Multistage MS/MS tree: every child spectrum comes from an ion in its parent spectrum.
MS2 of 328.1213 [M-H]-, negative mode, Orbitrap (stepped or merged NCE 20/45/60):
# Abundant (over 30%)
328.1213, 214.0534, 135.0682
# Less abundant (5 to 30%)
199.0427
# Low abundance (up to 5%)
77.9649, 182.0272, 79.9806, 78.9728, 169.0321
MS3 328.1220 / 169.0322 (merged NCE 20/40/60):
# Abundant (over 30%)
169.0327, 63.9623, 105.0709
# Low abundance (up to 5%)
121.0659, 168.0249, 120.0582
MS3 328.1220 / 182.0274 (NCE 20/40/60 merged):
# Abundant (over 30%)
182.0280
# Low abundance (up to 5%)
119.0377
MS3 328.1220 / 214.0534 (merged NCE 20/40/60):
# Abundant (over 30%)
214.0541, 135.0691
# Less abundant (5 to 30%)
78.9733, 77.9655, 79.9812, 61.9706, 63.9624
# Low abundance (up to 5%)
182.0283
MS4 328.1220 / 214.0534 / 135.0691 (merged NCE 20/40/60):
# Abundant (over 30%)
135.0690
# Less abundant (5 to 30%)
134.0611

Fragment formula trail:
C15H22NO5S-, minus C7H13NO3 gives C8H9O2S-
C15H22NO5S-, minus C7H14O3 gives C8H8NO2S-
C15H22NO5S-, minus C6H10O2 gives C9H12NO3S-
Identify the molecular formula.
C15H23NO5S
Elucidated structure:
C1COCCC1(O)CNS(=O)(=O)c1cc(C)c(C)cc1OC
